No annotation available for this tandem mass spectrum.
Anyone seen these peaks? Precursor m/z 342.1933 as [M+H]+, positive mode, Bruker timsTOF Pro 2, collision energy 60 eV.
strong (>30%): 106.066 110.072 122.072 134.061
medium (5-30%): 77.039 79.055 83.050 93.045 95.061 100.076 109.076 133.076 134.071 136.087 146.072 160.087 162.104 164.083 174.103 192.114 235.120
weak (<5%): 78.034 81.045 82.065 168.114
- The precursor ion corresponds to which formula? C18H24N5O2+
- Top-ranked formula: C18H23N5O2
- IHD? 10
- Report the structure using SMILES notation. Cc1nccc(NC2COCCC2NC(=O)Cc2cccnc2C)n1
- Name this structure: 2-(2-methylpyridin-3-yl)-N-[(3S,4S)-3-[(2-methylpyrimidin-4-yl)amino]oxan-4-yl]acetamide
